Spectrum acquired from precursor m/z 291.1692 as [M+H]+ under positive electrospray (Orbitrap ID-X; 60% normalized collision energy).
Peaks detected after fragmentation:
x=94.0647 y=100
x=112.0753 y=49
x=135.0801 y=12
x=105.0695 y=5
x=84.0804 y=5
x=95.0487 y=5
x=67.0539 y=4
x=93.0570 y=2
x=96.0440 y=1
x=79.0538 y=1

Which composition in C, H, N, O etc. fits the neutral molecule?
C16H22N2O3
Identify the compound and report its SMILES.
C12CCOC1CC(C(=O)NCCc1cccc(OC)c1)N2
